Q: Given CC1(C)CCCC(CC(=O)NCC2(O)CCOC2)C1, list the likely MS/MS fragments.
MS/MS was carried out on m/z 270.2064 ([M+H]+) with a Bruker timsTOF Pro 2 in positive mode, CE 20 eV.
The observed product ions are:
82.065 8
83.049 34
100.076 33
118.087 38
125.133 12
153.128 15
252.197 24
270.207 100
CCS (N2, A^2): 169.1
